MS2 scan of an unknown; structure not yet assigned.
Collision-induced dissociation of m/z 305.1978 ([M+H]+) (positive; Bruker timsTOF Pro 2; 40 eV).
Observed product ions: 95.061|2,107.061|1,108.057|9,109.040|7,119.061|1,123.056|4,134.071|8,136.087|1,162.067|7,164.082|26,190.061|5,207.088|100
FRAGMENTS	207.088 C9H11N4O2+, 164.082 C8H10N3O+, 162.067 C8H8N3O+, 134.071 C7H8N3+, 109.040 C5H5N2O+
FORMULA	C16H24N4O2
RDBE	7
SMILES	Cc1nc(-c2cnn(C)c2)oc1C(=O)NC(C)(C)C(C)(C)C
